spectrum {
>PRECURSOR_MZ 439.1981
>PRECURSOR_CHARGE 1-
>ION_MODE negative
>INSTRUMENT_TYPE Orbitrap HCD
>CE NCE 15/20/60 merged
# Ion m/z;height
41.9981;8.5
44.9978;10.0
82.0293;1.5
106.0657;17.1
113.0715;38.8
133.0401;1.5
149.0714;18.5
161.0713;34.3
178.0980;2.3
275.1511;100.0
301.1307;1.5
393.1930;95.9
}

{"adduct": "[M+HCOO]-", "candidate_formulas": "C14H30N6O5S (+0.1 ppm), C17H27ClN8O (+0.7 ppm), C22H26N4O3 (-1.5 ppm), C15H31F4N2O3P (-2.4 ppm), C16H31ClN4O5 (+4.1 ppm); 36 CHNOPSFCl formulas within 5 ppm", "formula": "C22H26N4O3", "fragments": "393.1930 C22H25N4O3-; 275.1511 C14H19N4O2-; 113.0715 C5H9N2O-", "groups": "amide, benzene ring, pyridine, pyrrolidine", "smiles": "O=C(CCNC(=O)C1CCCN1C(=O)Cc1ccccc1)NCc1cccnc1"}
